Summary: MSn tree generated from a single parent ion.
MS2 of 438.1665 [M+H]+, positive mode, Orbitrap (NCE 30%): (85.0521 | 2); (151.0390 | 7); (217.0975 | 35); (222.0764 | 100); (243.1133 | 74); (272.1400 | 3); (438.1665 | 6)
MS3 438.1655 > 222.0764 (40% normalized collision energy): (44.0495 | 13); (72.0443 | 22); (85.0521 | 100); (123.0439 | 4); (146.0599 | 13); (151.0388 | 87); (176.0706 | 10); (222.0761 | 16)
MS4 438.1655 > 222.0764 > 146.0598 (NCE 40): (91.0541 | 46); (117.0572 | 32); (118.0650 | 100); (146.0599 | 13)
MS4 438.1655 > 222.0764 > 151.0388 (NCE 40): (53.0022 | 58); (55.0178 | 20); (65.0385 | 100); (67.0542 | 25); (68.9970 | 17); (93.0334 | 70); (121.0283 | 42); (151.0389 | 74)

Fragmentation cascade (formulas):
C23H24N3O6+ -(C12H12N2O2)-> C11H12NO4+ -(C2H4O3)-> C9H8NO+
C23H24N3O6+ -(C12H12N2O2)-> C11H12NO4+ -(C3H5NO)-> C8H7O3+
{"formula": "C23H23N3O6", "smiles": "CCOc1ccc(-c2ccc(=O)n(CCNC(=O)COc3ccc4c(c3)OCO4)n2)cc1"}
